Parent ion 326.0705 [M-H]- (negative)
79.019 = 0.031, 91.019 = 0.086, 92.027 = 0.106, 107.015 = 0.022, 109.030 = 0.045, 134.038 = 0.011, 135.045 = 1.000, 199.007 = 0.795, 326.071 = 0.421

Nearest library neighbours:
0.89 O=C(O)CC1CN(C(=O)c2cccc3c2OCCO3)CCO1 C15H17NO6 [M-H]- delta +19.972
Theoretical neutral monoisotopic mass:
327.0777
What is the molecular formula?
C14H17NO6S
What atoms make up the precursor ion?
C14H16NO6S-
Resolved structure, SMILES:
CC1CCC(C(=O)O)N1S(=O)(=O)c1cccc2c1OCCO2
Instrument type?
Bruker timsTOF Pro 2
Energy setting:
stepped 20/40/60 eV
Collision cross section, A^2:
164.9
